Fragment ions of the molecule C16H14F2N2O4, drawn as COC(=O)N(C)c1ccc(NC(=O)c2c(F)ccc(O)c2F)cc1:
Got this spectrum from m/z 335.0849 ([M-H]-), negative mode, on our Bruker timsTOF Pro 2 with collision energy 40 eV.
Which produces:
89.004 47 C6HO-
109.010 66
129.016 100 C6H3F2O-
211.068 4 C13H8FN2-
215.039 3
225.047 5
228.047 31 C13H7FNO2-
241.042 4 C13H6FN2O2-
254.049 2 C14H7FN2O2-
255.058 24 C14H8FN2O2-
256.066 32
269.037 6 C14H6FN2O3-
CCS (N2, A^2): 185.7
